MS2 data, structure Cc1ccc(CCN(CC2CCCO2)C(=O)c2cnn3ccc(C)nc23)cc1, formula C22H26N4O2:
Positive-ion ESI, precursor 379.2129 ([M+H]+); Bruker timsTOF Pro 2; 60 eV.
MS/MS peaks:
mz,intensity
78.035,3
105.046,11
132.056,17
160.051,100
Collision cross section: 191.0
